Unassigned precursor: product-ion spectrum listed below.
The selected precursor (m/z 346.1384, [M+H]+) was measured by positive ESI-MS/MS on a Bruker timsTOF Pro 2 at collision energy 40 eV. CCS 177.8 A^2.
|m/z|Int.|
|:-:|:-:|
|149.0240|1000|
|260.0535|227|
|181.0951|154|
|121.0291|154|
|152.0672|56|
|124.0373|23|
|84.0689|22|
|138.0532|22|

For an [M+H]+ ion, the uncharged species has mass 346.1384 - 1.0073 = 345.1311 Da.
Mass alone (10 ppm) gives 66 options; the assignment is C15H18F3N3O3, error +3.2 ppm, RDBE 7.
Identify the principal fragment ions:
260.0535 C11H9F3NO3+, loss of C4H10N2
181.0951 C7H12F3N2+, loss of C8H7NO3
152.0672 C6H9F3N+, loss of C9H10N2O3
149.0240 C8H5O3+, loss of C7H14F3N3
Output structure C1CN(C(CNC(=O)c2cccc(C(=O)O)c2)C(F)(F)F)CCN1, formula C15H18F3N3O3.
